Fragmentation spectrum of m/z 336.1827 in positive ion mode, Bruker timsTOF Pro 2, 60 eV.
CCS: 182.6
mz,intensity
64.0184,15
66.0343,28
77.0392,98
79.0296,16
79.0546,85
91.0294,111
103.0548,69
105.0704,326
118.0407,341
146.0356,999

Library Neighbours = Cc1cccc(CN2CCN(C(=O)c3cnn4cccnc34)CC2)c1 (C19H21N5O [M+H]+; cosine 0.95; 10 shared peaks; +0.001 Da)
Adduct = [M+H]+
Neutral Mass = 335.1746
Formula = C19H21N5O
Fragments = 146.0356 C7H4N3O+; 118.0407 C6H4N3+; 105.0704 C8H9+; 103.0548 C8H7+; 91.0294 C5H3N2+; 79.0546 C6H7+; 77.0392 C6H5+
Groups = amide; tertiary amine; benzene ring; piperazine; pyrazole; pyrimidine
Smiles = Cc1ccccc1CN1CCN(C(=O)c2cnn3cccnc23)CC1
Name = 1-[(2-methylphenyl)methyl]-4-{pyrazolo[1,5-a]pyrimidine-3-carbonyl}piperazine
